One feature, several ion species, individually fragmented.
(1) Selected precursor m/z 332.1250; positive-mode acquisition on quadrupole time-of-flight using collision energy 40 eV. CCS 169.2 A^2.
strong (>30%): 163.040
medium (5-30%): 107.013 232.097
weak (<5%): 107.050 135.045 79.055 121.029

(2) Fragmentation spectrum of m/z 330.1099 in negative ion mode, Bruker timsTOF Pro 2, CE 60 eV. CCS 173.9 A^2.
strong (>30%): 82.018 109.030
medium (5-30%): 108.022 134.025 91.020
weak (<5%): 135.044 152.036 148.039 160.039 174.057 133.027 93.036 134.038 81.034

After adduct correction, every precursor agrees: 331.1177 from 332.1250 as [M+H]+, 331.1172 from 330.1099 as [M-H]-.
Q: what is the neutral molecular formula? C16H17N3O5. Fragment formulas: from the [M+H]+ precursor, 232.097 C13H14NO3+, 163.040 C9H7O3+, 135.045 C8H7O2+, 107.050 C7H7O+, 107.013 C6H3O2+. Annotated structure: O=C(NC1COCC1Oc1cn[nH]c1)c1cccc2c1OCCO2.
